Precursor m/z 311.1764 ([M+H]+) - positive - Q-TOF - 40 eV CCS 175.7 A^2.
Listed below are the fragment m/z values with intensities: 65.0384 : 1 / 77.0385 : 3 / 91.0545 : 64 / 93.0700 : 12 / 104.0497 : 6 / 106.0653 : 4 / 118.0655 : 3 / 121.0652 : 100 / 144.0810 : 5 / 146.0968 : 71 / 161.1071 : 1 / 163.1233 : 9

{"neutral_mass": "310.1681", "precursor_ion": "C19H23N2O2+", "fragments": "163.1233 C10H15N2+; 146.0968 C10H12N+; 121.0652 C8H9O+; 93.0700 C7H9+; 91.0545 C7H7+", "diagnostic_ions": "91.0545 = benzyl/tropylium, 77.0385 = phenyl", "formula": "C19H22N2O2", "rdbe": "10", "groups": "amide; methoxy; aniline nitrogen; benzene ring; pyrrolidine", "smiles": "COc1ccccc1CC(=O)NC1CCN(c2ccccc2)C1"}
